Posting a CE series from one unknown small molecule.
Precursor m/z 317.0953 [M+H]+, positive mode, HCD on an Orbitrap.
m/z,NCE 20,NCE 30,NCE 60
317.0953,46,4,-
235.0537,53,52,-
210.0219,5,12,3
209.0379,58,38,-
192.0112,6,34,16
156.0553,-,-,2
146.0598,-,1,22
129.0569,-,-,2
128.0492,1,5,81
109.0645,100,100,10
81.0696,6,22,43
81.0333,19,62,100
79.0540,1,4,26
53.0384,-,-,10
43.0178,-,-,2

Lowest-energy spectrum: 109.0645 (C7H9O+) on top. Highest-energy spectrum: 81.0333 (C5H5O+) on top.
1. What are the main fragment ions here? 235.0537 C11H11N2O2S+, 209.0379 C9H9N2O2S+, 192.0112 C9H6NO2S+, 128.0492 C9H6N+, 109.0645 C7H9O+, 81.0696 C6H9+, 81.0333 C5H5O+, 79.0540 C6H7+
2. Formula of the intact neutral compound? C16H16N2O3S
3. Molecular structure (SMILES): CC(Cc1ccoc1)NS(=O)(=O)c1cccc2cccnc12
